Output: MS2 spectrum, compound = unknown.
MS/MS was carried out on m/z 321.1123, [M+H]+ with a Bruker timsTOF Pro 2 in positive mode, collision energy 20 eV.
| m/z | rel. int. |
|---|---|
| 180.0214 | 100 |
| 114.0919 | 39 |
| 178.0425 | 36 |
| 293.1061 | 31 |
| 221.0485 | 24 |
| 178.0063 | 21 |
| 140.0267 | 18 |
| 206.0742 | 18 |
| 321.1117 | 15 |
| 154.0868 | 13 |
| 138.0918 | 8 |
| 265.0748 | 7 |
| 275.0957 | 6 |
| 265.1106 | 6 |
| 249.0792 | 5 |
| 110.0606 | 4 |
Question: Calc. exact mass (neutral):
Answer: 320.1040
Question: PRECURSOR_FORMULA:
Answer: C15H18ClN4O2+
Question: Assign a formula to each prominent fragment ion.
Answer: 114.0919 C6H12NO+, 110.0606 C6H8NO+
Question: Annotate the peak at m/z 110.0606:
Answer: C6H8NO+
Question: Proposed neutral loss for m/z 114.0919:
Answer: C9H6ClN3O
Question: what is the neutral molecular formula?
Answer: C15H17ClN4O2
Question: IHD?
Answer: 9
Question: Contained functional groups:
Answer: amide, benzene ring, aryl chloride
Question: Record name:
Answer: 4-[1-(3-chlorophenyl)-1H-1,2,3-triazole-4-carbonyl]-5-methyl-1,4-oxazepane
Question: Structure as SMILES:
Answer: CC1CCOCCN1C(=O)c1cn(-c2cccc(Cl)c2)nn1
